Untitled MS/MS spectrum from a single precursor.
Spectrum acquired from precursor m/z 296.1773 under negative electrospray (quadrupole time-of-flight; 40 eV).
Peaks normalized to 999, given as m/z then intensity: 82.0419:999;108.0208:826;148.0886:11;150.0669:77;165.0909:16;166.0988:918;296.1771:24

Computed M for [M-H]-: 296.1773 + 1.0073 = 297.1846
Elemental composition C18H23N3O (+1.6 ppm, RDBE 9), picked from 16 formulas within 10 ppm.
Fragment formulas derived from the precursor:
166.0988 C8H12N3O-, loss of C10H10
150.0669 C7H8N3O-, loss of C11H14
108.0208 C4H2N3O-, loss of C14H20
82.0419 C3H4N3-, loss of C15H18O
Bond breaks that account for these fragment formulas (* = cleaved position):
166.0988 *n1nccc1NC(=O)C(C)CC
108.0208 *C(=O)Nc1ccnn1*
82.0419 *Nc1ccnn1*
ID: CCC(C)C(=O)Nc1ccnn1C1CCCc2ccccc21  FORMULA: C18H23N3O
